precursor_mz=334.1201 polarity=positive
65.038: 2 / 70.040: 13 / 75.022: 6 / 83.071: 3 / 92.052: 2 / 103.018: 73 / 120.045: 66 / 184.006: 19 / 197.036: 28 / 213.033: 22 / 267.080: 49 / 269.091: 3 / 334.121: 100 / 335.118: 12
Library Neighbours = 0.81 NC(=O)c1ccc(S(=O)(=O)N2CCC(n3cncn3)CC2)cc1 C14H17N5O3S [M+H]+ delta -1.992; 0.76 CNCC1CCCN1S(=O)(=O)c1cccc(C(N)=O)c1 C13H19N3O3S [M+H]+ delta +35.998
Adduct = [M+Na]+
Candidate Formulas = C14H21N3O3S (+1.7 ppm), C11H19F2N3O5 (+5.1 ppm), C11H23Cl2N5O (+9.4 ppm); 35 CHNOPSFCl formulas within 10 ppm
Formula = C14H21N3O3S
Fragments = 267.080 C12H15N2O3S+; 120.045 C7H6NO+; 103.018 C7H3O+
Name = 3-acetyl-N-[2-(3,5-dimethyl-1,2-oxazol-4-yl)propan-2-yl]-1,3-thiazolidine-4-carboxamide
Smiles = CC(=O)N1CSCC1C(=O)NC(C)(C)c1c(C)noc1C
Instrument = Bruker timsTOF Pro 2
Collision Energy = stepped 20/40/60 eV
Ccs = 167.2
